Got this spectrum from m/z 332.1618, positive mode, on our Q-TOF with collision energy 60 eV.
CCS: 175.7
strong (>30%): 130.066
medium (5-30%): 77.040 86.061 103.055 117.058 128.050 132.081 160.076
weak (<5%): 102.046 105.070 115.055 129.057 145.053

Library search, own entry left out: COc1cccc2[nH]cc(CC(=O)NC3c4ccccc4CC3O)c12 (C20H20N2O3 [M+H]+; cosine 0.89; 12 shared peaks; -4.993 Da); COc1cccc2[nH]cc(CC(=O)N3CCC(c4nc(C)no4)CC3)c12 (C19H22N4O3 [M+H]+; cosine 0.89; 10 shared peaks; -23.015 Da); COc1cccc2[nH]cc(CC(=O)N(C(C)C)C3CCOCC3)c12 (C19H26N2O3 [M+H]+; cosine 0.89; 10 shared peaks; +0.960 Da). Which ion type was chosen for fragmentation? [M+H]+. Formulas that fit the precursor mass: C15H26FN3S2 (-2.1 ppm), C17H21N3O4 (+4.0 ppm), C11H22N7O3P (+7.1 ppm); 43 CHNOPSFCl formulas within 10 ppm. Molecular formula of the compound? C17H21N3O4. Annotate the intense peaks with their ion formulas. 160.076 C10H10NO+; 132.081 C9H10N+; 130.066 C9H8N+; 117.058 C8H7N+; 77.040 C6H5+. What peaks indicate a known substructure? 130.066 = indolylmethyl (quinolinium); 77.040 = phenyl. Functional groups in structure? amide, methoxy, benzene ring, indole, morpholine. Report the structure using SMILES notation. CNC(=O)C1CN(C(=O)Cc2c[nH]c3cccc(OC)c23)CCO1. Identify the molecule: 4-[2-(4-methoxy-1H-indol-3-yl)acetyl]-N-methylmorpholine-2-carboxamide.
